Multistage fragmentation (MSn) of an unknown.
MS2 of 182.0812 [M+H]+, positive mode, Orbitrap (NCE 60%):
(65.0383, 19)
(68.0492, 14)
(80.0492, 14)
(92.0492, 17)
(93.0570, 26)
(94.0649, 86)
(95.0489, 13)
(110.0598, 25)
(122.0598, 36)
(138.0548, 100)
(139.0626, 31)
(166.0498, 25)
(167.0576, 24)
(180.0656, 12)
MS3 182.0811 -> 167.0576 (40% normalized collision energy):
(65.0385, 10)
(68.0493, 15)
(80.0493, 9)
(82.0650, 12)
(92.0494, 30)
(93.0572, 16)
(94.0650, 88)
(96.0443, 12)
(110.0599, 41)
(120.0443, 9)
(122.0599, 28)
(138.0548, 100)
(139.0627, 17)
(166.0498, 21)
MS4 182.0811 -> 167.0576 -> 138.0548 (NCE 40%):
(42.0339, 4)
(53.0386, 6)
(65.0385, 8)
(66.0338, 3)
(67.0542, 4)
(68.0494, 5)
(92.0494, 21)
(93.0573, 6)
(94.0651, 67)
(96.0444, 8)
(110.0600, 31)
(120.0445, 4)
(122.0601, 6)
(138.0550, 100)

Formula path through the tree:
C9H12NO3+ -(CH3)-> C8H9NO3+ -(CHO)-> C7H8NO2+
{"formula": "C9H11NO3", "smiles": "CCc1cc(C(=O)O)cn(C)c1=O"}
